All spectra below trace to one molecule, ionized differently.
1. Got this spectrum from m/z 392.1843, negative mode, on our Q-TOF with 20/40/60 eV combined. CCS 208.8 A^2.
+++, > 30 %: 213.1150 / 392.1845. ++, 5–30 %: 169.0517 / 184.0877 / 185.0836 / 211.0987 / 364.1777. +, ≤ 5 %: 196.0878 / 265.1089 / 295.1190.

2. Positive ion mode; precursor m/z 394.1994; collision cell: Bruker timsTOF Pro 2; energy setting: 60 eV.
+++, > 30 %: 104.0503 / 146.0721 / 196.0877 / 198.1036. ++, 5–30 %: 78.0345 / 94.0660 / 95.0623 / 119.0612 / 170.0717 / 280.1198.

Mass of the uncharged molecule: 393.1916 from 392.1843 as [M-H]-; 393.1921 from 394.1994 as [M+H]+.
Q: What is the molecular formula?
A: C20H23N7O2
Q: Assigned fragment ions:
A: from the [M+H]+ precursor, 198.1036 C12H12N3+, 196.0877 C12H10N3+, 146.0721 C8H8N3+, 119.0612 C7H7N2+, 78.0345 C5H4N+
Q: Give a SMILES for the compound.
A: CC1(Cn2cc(C(=O)N3CCCC3c3nc(-c4ccccc4)n[nH]3)nn2)COC1
